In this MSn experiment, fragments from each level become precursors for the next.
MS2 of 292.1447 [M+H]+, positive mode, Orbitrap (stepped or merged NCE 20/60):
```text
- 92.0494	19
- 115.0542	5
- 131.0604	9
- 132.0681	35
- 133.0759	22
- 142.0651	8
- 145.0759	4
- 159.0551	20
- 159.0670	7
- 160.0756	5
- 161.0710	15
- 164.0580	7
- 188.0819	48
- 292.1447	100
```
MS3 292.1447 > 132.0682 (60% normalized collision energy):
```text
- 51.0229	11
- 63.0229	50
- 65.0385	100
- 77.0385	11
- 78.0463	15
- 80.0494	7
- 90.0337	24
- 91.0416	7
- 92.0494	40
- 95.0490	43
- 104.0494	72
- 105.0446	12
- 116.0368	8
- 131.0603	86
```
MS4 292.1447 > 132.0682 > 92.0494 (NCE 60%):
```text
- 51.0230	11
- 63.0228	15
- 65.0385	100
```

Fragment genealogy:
C18H18N3O+ -(C10H10NO)-> C8H8N2+ -(C2H2N)-> C6H6N+
Molecular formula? C18H17N3O. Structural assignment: Cn1cnc2cc(C(=O)N3CCc4ccccc4C3)ccc21.
